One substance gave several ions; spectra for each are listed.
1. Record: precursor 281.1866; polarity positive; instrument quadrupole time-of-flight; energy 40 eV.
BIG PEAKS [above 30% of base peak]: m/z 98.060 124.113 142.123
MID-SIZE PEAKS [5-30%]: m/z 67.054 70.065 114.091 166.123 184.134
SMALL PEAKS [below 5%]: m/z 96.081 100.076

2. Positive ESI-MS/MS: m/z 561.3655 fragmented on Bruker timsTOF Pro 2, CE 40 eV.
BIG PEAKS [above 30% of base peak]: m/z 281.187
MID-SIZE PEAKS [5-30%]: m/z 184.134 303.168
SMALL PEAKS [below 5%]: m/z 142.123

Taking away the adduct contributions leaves 280.1793 from 281.1866 as [M+H]+, 280.1791 from 561.3655 as [2M+H]+.
{"formula": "C15H24N2O3", "fragments": "from the [M+H]+ precursor, 184.134 C10H18NO2+; 142.123 C8H16NO+; 124.113 C8H14N+; 98.060 C5H8NO+; 70.065 C4H8N+", "smiles": "CC1CN(C(=O)CC2CCCC(=O)N2)CC2(CCC2)O1", "name": "6-(2-{6-methyl-5-oxa-8-azaspiro[3.5]nonan-8-yl}-2-oxoethyl)piperidin-2-one"}
